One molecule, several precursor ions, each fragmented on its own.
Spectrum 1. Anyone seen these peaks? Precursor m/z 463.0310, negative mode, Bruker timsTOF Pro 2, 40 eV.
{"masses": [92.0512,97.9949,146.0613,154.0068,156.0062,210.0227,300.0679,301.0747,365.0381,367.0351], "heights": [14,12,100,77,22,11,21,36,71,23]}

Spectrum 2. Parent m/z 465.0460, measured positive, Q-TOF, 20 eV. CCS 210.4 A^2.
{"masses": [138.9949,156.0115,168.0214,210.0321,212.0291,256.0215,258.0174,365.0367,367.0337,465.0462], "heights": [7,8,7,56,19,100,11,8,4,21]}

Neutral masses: 464.0383 from 463.0310 as [M-H]-, 464.0387 from 465.0460 as [M+H]+.
{"formula": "C19H17ClN4O4S2", "fragments": "from the [M+H]+ precursor, 210.0321 C10H9ClNO2+; 168.0214 C8H7ClNO+; 156.0115 C6H6NO2S+; 138.9949 C7H4ClO+", "smiles": "O=C(CCNC(=O)c1ccc(Cl)cc1)Nc1ccc(S(=O)(=O)Nc2nccs2)cc1", "name": "3-[(4-chlorophenyl)formamido]-N-{4-[(1,3-thiazol-2-yl)sulfamoyl]phenyl}propanamide"}
